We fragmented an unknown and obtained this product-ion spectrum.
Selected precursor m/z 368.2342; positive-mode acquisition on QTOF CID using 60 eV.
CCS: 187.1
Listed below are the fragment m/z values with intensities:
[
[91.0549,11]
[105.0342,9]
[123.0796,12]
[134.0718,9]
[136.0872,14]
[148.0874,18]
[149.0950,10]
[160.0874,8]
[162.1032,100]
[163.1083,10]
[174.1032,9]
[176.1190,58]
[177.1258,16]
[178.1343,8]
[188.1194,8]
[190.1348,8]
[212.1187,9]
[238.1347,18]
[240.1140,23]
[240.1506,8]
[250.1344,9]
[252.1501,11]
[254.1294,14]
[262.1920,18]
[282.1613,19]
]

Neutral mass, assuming [M+H]+: 368.2342 - 1.0073 = 367.2269 Da.
Tolerance 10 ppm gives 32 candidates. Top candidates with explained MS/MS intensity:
C20H34NO3P -1.9 ppm, 94%
C21H34ClNO2 -2.4 ppm, 94%
C22H29N3O2 +2.6 ppm, 98%
C17H30ClN7 +4.9 ppm, 85%
C18H25N9 +9.9 ppm, 98%
NOTE: C22H29N3O2 and C18H25N9 tie on coverage -> reporting C22H29N3O2 (+2.6 ppm, RDBE 10)
Fragment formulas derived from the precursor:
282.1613 C17H20N3O+, loss of C5H10O
240.1140 C14H14N3O+, loss of C8H16O
176.1190 C10H14N3+, loss of C12H16O2
162.1032 C9H12N3+, loss of C13H18O2
148.0874 C8H10N3+, loss of C14H20O2
Fragment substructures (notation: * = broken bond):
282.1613 *C1CCCCn2c1nnc2C1CCOC1c1ccccc1
240.1140 *CCn1c(*)nnc1C1CCOC1c1ccccc1
Note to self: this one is c1ccc(C2OCCC2c2nnc3n2CCCCC3C2CCOCC2)cc1, C22H29N3O2.
